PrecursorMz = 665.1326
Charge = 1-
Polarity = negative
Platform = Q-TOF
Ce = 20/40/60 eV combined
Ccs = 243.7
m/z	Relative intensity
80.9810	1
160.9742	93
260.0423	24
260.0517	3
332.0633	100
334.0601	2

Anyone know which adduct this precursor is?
[2M-H]-
What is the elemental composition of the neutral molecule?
C13H19NO5S2
Give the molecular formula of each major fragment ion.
332.0633 C13H18NO5S2-; 260.0423 C10H14NO3S2-; 160.9742 C5H5O2S2-
functional_groups:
carboxylic acid; amide; sulfone; thiophene
What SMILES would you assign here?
CC(C)CN(CCC(=O)O)C(=O)c1ccc(S(C)(=O)=O)s1
